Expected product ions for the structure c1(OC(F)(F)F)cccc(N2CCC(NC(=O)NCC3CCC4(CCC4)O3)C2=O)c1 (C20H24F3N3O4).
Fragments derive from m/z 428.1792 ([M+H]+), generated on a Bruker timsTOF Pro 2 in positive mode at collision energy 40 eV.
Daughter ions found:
**5 to 30%** 91.0544 [C7H7+] / 190.0482 [C8H7F3NO+] / 259.0691 [C11H10F3N2O2+] / 261.0846 [C11H12F3N2O2+] / 304.0910 [C12H13F3N3O3+]
**over 30%** 79.0543 [C6H7+] / 107.0859 [C8H11+] / 127.0509
Collision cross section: 191.0
